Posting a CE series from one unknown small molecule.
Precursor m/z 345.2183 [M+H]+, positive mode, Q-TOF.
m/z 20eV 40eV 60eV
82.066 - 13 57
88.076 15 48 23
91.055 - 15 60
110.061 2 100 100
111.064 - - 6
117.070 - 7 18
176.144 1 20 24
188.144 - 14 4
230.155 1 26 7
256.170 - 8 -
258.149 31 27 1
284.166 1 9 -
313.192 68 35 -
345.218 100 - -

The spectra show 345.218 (C20H29N2O3+) as the strongest signal at low energy, with 110.061 (C6H8NO+) taking its place at high energy.
{"formula": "C20H28N2O3", "smiles": "COCCN1CC(C(=O)N2CCC(Cc3ccccc3)CC2)CC1=O", "name": "4-(4-benzylpiperidine-1-carbonyl)-1-(2-methoxyethyl)pyrrolidin-2-one"}
